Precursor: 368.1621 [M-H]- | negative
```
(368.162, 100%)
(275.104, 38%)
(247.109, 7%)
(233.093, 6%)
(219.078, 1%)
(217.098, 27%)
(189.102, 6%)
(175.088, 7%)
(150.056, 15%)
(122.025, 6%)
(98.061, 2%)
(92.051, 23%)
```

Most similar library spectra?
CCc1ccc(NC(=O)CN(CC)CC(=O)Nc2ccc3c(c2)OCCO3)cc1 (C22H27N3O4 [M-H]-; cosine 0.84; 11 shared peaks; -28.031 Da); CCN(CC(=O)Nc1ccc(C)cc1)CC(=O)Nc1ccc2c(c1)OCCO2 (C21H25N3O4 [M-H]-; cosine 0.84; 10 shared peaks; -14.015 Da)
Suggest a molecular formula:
C20H23N3O4
Calculated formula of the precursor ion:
C20H22N3O4-
Product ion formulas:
275.104 C14H15N2O4-, 247.109 C13H15N2O3-, 217.098 C12H13N2O2-, 150.056 C8H8NO2-, 92.051 C6H6N-
Which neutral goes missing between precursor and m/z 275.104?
C6H7N
What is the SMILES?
CCN(CC(=O)Nc1ccccc1)CC(=O)Nc1ccc2c(c1)OCCO2
Which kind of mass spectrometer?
Bruker timsTOF Pro 2
CE:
20 eV
CCS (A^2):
194.8
